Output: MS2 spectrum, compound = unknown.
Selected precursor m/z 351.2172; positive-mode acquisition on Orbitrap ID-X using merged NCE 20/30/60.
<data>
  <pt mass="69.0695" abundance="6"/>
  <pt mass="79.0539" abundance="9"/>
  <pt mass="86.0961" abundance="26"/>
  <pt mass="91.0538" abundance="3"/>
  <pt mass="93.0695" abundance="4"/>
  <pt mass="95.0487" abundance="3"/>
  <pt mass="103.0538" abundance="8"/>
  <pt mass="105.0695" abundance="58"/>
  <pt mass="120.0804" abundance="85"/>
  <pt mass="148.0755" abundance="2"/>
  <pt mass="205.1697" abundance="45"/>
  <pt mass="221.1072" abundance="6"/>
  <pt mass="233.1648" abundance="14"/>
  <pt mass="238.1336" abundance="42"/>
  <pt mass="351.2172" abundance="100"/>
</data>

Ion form [M+H]+; neutral M computed as 351.2172 - 1.0073 = 350.2099.
Searched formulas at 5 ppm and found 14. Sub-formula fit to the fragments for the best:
C11H24F2N10O -1.0 ppm, 97%
C16H26F4N4 +1.6 ppm, 76%
C21H26N4O -2.1 ppm, 100%
C14H23FN10 +2.3 ppm, 94%
Best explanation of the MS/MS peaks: C21H26N4O (-2.1 ppm, RDBE 11).
Working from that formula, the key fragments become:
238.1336 C15H16N3+, loss of C6H11NO
233.1648 C14H21N2O+, loss of C7H6N2
205.1697 C13H21N2+, loss of C8H6N2O
120.0804 C8H10N+, loss of C13H17N3O
105.0695 C8H9+, loss of C13H18N4O
86.0961 C5H12N+, loss of C16H15N3O
79.0539 C6H7+, loss of C15H20N4O
Everything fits C(NC(=O)C(N)C(C)(C)C)c1cccc(Cn2cnc3ccccc32)c1, a C21H26N4O molecule.
